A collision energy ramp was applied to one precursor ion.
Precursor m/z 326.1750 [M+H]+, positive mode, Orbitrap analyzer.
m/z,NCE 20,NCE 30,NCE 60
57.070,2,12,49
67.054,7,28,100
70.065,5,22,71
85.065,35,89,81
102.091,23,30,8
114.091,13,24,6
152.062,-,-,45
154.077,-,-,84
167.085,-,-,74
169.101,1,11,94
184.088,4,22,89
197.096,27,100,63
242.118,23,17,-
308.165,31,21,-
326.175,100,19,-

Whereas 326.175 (C20H24NO3+) is the most intense fragment under gentle conditions, 67.054 (C5H7+) prevails under harsh ones.
{"fragments": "308.165 C20H22NO2+, 242.118 C15H16NO2+, 197.096 C14H13O+, 184.088 C13H12O+, 169.101 C13H13+, 167.085 C13H11+, 154.077 C12H10+, 152.062 C12H8+", "formula": "C20H23NO3", "smiles": "Cc1ccc(-c2ccc(OCC(=O)NCC3CCCO3)cc2)cc1"}
